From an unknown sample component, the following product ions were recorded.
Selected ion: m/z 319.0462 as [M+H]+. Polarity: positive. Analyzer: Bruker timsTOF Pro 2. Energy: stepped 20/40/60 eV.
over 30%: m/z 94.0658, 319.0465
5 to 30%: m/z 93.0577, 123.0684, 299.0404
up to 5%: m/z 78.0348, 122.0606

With [M+H]+ as the ion type, we get M = 319.0462 - 1.0073 = 318.0389.
Mass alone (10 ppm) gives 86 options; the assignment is C13H10ClF3N2O2, error +2.0 ppm, RDBE 8.
Formulas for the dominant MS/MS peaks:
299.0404 C13H10ClF2N2O2+, loss of hydrogen fluoride (FH)
123.0684 C7H9NO+, loss of C6H2ClF3NO
93.0577 C6H7N+, loss of C7H4ClF3NO2
Suggested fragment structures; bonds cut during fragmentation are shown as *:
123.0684 *Cc1ccn(C)c(=O)c1
We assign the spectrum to 3-chloro-1-[(1-methyl-2-oxo-1,2-dihydropyridin-4-yl)methyl]-5-(trifluoromethyl)-1,2-dihydropyridin-2-one, formula C13H10ClF3N2O2, SMILES Cn1ccc(Cn2cc(C(F)(F)F)cc(Cl)c2=O)cc1=O.
